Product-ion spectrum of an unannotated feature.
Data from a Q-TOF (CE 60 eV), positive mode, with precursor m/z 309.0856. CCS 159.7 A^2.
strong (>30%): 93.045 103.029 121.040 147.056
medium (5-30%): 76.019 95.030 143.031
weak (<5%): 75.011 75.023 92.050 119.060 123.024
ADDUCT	[M+H]+
NEUTRAL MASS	308.0773
PRECURSOR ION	C15H12F3N2O2+
FRAGMENTS	147.056 C8H7N2O+; 143.031 C7H5F2O+; 123.024 C7H4FO+; 103.029 C6H3N2+; 93.045 C5H5N2+; 75.023 C6H3+
FORMULA	C15H11F3N2O2
GROUPS	nitrile; benzene ring; pyridine; trifluoromethyl
SMILES	N#Cc1cccn(CCOc2ccccc2C(F)(F)F)c1=O
